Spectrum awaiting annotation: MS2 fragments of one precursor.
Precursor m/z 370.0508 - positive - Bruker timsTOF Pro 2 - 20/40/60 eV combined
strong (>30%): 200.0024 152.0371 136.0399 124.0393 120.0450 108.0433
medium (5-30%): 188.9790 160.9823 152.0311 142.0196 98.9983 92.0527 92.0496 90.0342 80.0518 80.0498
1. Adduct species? [M+H]+
2. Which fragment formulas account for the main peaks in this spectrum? 200.0024 C7H6NO4S+; 188.9790 C7H6ClO2S+; 160.9823 C6H6ClOS+; 136.0399 C7H6NO2+; 120.0450 C7H6NO+; 108.0433 C6H6NO+; 92.0496 C6H6N+; 90.0342 C6H4N+
3. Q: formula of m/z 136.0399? C7H6NO2+
4. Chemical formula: C16H16ClNO5S
5. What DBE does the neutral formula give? 9
6. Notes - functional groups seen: carboxylic acid, aniline nitrogen, sulfonamide, benzene ring, aryl chloride
7. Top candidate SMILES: CCOc1cc(C)c(Cl)cc1S(=O)(=O)Nc1cccc(C(=O)O)c1
